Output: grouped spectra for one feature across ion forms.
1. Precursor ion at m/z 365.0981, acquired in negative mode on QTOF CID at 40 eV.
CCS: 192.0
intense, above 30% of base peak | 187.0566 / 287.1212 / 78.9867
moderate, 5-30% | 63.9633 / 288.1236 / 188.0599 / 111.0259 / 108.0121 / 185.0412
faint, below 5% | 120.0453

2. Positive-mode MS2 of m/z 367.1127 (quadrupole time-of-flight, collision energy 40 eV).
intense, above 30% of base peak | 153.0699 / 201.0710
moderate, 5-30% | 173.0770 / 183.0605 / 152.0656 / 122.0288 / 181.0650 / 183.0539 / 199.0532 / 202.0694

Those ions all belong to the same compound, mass 366.1054 from 365.0981 as [M-H]-; 366.1054 from 367.1127 as [M+H]+.
Molecular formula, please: C17H19FN2O4S. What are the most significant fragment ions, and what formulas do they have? from the [M+H]+ precursor, 201.0710 C13H10FO+; 183.0605 C13H8F+; 173.0770 C12H10F+; 153.0699 C12H9+; 122.0288 C3H8NO2S+. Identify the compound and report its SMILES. CN(CC(=O)NCc1ccc(Oc2ccc(F)cc2)cc1)S(C)(=O)=O.
